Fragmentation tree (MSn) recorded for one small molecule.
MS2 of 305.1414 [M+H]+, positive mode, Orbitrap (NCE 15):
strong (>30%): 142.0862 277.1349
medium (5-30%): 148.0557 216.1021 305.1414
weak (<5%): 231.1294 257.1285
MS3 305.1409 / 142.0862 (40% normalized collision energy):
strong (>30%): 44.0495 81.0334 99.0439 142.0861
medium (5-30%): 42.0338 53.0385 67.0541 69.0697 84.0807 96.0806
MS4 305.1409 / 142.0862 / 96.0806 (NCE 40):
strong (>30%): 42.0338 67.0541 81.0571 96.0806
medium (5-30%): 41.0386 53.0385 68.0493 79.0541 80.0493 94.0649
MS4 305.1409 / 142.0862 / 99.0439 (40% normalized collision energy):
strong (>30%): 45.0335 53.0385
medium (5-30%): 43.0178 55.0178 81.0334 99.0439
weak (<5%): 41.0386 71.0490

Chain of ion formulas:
C15H18FN4O2+, minus C8H6FN3 gives C7H12NO2+, minus CH2O2 gives C6H10N+
C15H18FN4O2+, minus C8H6FN3 gives C7H12NO2+, minus C2H5N gives C5H7O2+
1. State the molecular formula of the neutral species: C15H17FN4O2
2. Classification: Triazoles
3. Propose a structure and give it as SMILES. O=C(O)C1CCN(Cc2cnnn2-c2ccccc2F)CC1
